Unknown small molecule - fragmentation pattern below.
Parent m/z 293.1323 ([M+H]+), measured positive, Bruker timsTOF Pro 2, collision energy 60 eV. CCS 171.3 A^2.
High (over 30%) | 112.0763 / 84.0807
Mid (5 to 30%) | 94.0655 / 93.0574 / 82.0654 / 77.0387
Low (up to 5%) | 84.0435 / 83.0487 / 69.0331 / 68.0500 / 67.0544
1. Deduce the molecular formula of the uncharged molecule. C15H20N2O2S
2. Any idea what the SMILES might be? CSc1ccccc1NC(=O)C1CCN(C(C)=O)CC1
